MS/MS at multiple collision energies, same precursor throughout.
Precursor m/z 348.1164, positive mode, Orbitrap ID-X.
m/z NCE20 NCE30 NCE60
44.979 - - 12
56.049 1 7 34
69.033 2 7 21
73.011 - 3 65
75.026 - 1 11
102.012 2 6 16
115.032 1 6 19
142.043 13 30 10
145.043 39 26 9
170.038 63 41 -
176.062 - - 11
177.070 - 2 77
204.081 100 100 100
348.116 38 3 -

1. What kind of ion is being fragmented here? [M+H]+
2. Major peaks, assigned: 204.081 C15H10N+, 177.070 C14H9+, 176.062 C14H8+, 170.038 C6H8N3OS+, 145.043 C5H9N2OS+, 142.043 C5H8N3S+, 115.032 C4H7N2S+, 102.012 C2H4N3S+
3. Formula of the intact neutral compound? C20H17N3OS
4. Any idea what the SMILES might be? CCC1SC(NN=Cc2c3ccccc3cc3ccccc23)=NC1=O
